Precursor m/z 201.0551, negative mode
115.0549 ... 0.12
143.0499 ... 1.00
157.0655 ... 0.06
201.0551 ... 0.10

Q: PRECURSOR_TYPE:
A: [M-H]-
Q: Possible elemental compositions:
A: C10H12F2S (-2.0 ppm), C12H10O3 (-3.1 ppm), C7H10F4O2 (+3.4 ppm); 7 CHNOPSFCl formulas within 5 ppm
Q: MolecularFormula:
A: C12H10O3
Q: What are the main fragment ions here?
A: 157.0655 C11H9O-, 143.0499 C10H7O-, 115.0549 C9H7-
Q: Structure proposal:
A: O=C(O)COc1ccc2ccccc2c1
Q: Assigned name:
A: 2-Naphthoxyacetic acid
Q: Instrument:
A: Orbitrap ID-X
Q: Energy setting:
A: merged NCE 15/20/60
